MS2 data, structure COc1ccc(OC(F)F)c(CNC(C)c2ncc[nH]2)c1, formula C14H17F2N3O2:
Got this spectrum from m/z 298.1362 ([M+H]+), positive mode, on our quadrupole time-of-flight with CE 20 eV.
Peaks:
```text
• 69.0454: 3 "C3H5N2+"
• 95.0609: 19 "C5H7N2+"
• 139.0560: 3
• 187.0571: 100 "C9H9F2O2+"
• 204.0834: 31 "C9H12F2NO2+"
• 210.0928: 4 "C11H13FNO2+"
• 230.0991: 34 "C11H14F2NO2+"
```
Ion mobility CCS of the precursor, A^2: 163.9
